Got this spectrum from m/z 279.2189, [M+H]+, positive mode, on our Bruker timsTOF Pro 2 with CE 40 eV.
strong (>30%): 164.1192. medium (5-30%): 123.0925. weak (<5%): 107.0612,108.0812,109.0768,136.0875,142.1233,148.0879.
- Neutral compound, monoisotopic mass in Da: 278.2107
- Assigned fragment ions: 164.1192 C9H14N3+, 148.0879 C8H10N3+, 123.0925 C7H11N2+
- m/z 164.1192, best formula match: C9H14N3+
- Molecular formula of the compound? C15H26N4O
- Which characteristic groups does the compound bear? tertiary amine; morpholine; pyrimidine
- Which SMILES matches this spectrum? Cc1cc(C)nc(N(C)CCN2CCOC(C)(C)C2)n1
- Molecule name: N-[2-(2,2-dimethylmorpholin-4-yl)ethyl]-N,4,6-trimethylpyrimidin-2-amine
